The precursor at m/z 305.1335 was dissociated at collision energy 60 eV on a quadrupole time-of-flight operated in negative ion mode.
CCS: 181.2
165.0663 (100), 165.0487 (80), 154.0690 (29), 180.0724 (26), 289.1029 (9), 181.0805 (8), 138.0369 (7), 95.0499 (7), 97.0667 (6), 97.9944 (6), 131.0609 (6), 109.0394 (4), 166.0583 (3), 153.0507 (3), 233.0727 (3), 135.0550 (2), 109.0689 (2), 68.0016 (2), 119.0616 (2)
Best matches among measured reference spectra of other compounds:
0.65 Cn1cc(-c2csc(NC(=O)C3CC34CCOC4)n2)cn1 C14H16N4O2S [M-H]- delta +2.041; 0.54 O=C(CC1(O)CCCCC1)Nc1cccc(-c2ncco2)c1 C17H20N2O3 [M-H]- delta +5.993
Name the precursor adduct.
[M-H]-
Candidate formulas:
C16H22N2O2S (+1.9 ppm), C15H24ClFO3 (+3.2 ppm), C11H22F4N2OS (+6.1 ppm), C8H21ClF2N6O2 (+8.2 ppm), C14H21F3N2S (+9.9 ppm); 34 CHNOPSFCl formulas within 10 ppm
Molecular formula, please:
C16H22N2O2S
Fragment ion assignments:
289.1029 C15H17N2O2S-; 181.0805 C9H13N2S-; 180.0724 C9H12N2S-; 165.0487 C8H9N2S-; 154.0690 C8H12NS-; 138.0369 C7H8NS-; 97.0667 C6H9O-; 95.0499 C6H7O-
Structure, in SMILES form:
C=CC1OCCC1C(=O)Nc1nc2c(s1)CCCC2(C)C
